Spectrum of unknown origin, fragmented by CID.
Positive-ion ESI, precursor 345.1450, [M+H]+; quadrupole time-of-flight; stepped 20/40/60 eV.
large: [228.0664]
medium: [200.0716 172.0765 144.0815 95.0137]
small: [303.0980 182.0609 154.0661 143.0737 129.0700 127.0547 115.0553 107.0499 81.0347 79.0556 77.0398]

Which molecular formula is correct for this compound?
C18H20N2O5
Tentative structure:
Cc1ccc(C(=O)NCC(=O)OC(C)C)cc1NC(=O)c1ccco1
What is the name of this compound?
propan-2-yl 2-{[3-(furan-2-amido)-4-methylphenyl]formamido}acetate
